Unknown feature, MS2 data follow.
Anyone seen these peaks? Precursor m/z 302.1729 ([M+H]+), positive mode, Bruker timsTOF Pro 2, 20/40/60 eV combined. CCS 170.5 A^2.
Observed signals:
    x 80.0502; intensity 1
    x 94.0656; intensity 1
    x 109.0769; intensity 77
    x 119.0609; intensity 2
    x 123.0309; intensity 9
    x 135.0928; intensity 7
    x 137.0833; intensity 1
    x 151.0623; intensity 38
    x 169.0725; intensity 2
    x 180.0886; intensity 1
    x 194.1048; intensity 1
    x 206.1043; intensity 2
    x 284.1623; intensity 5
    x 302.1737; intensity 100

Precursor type [M+H]+; M(neutral) = 302.1729 - 1.0073 = 301.1656 Da.
Of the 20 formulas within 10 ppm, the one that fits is C14H19N7O (+1.7 ppm, RDBE 9).
Given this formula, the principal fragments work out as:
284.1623 C14H18N7+, loss of water (H2O)
151.0623 C6H7N4O+, loss of C8H13N3
135.0928 C8H11N2+, loss of C6H9N5O
123.0309 C4H3N4O+, loss of C10H17N3
109.0769 C6H9N2+, loss of C8H11N5O
Q: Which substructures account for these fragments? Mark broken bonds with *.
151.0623 *C(=O)c1nc2n(n1)CCCN2
135.0928 *CCCc1c(C*)cnn1C
Structure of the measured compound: 1-methyl-5-{4H,5H,6H,7H-[1,2,4]triazolo[1,5-a]pyrimidine-2-carbonyl}-1H,4H,5H,6H,7H,8H-pyrazolo[4,3-c]azepine, C14H19N7O, Cn1ncc2c1CCCN(C(=O)c1nc3n(n1)CCCN3)C2.
